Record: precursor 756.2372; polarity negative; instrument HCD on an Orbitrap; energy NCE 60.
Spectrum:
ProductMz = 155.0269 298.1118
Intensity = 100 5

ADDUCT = [M+HCOO]-
FORMULA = C39H39Cl2N5O4
FRAGMENTS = 298.1118 C17H17ClN3-, 155.0269 C8H8ClO-
RDBE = 22
CLASS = Indolecarboxylic acids and derivatives
SMILES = Cc1cc(OCCCc2c3n(c4c(-c5c(C)nn(C)c5C)c(Cl)ccc24)C(C)CN(c2cn(C)c4ccc(C(=O)O)cc24)C3=O)cc(C)c1Cl
